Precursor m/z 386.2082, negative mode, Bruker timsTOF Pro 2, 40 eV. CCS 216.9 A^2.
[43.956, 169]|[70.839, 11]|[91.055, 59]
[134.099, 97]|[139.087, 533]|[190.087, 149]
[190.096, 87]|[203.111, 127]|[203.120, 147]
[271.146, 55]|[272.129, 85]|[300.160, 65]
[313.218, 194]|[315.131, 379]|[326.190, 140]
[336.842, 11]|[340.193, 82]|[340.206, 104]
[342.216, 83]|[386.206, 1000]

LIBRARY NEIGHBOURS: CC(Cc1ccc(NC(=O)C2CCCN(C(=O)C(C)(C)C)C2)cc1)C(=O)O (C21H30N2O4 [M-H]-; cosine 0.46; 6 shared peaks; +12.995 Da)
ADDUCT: [M-H]-
FORMULA: C21H29N3O4
FRAGMENTS: 340.206 C20H26N3O2-; 326.190 C19H24N3O2-; 313.218 C19H27N3O-; 203.120 C12H15N2O-; 190.087 C11H12NO2-
NEUTRAL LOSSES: CH2O2 (formic acid (or H2O + CO)) to 340.206
SMILES: CC(Cc1ccc(NC(=O)C2CCCN(C(=O)N3CCCC3)C2)cc1)C(=O)O
NAME: 2-methyl-3-{4-[1-(pyrrolidine-1-carbonyl)piperidine-3-amido]phenyl}propanoic acid
